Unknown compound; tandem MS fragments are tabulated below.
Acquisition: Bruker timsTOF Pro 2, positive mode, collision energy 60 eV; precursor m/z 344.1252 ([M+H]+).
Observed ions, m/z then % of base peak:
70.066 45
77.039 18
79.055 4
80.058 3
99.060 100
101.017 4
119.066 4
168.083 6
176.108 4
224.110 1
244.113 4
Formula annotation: C15H19F2N3O2S. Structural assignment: O=C(Nc1nccs1)C1CCCN1C(=O)C1CCC(F)(F)CC1.
